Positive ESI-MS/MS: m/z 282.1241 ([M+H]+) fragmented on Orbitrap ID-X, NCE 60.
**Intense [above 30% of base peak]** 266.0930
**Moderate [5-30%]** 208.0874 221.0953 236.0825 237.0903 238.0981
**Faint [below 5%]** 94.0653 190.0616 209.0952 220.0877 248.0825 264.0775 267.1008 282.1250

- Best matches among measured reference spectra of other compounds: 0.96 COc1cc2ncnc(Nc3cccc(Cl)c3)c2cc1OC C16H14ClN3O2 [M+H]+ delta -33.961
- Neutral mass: 281.1164
- Formulas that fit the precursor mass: C9H15N9S (-1.0 ppm), C16H15N3O2 (+1.4 ppm), C14H20NO3P (-4.5 ppm); 12 CHNOPSFCl formulas within 5 ppm
- Molecular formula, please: C16H15N3O2
- Major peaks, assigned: 266.0930 C15H12N3O2+; 238.0981 C14H12N3O+; 208.0874 C13H10N3+
- Identify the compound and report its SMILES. COc1cc2ncnc(Nc3ccccc3)c2cc1OC
